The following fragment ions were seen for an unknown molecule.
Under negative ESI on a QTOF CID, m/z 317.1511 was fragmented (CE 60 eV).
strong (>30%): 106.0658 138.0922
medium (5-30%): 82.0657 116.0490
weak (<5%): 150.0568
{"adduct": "[M-H]-", "neutral_mass": "318.1580", "precursor_ion": "C17H21N2O4-", "fragments": "138.0922 C8H12NO-; 106.0658 C7H8N-; 82.0657 C5H8N-", "formula": "C17H22N2O4", "rdbe": "8", "groups": "carboxylic acid; amide; benzene ring", "smiles": "O=C(CCC(=O)Nc1cc(C(=O)O)ccc1C)NC1CCCC1"}
